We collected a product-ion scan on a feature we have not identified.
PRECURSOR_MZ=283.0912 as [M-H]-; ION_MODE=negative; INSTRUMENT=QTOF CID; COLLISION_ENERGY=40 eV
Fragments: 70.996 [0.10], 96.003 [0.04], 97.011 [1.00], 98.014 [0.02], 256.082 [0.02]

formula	C16H16N2OS
smiles	Cc1ccsc1C(=O)Nc1ccc(C(C)(C)C#N)cc1
